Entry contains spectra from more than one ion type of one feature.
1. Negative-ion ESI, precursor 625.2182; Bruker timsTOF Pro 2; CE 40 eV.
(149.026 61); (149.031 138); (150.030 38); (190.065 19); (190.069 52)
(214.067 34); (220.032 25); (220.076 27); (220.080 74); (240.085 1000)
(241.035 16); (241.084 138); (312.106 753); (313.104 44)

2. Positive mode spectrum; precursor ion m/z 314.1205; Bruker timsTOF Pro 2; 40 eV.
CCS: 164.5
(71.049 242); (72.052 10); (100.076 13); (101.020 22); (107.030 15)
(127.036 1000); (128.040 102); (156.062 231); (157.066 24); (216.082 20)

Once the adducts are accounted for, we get 313.1127 from 625.2182 as [2M-H]-; 313.1132 from 314.1205 as [M+H]+.
FORMULA: C15H17F2NO4
FRAGMENTS: from the [2M-H]- precursor, 240.085 C12H12F2NO2-; 214.067 C13H9FNO-
SMILES: O=C(O)CCN(Cc1cccc(F)c1F)C(=O)C1CCCO1
